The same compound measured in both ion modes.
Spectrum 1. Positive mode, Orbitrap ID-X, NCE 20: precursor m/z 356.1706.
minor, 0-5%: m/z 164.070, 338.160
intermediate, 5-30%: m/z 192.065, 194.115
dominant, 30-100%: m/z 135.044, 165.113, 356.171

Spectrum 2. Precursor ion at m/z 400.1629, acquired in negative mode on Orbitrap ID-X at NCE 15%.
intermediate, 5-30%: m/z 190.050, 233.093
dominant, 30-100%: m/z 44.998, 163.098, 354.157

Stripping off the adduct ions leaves 355.1633 from 356.1706 as [M+H]+; 355.1647 from 400.1629 as [M+HCOO]-.
formula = C18H21N5O3
fragments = from the [M+HCOO]- precursor, 354.157 C18H20N5O3-; 233.093 C12H13N2O3-; 190.050 C10H8NO3-
smiles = COc1ccccc1C(=O)NCC(=O)N1CCn2c(nnc2C2CC2)C1
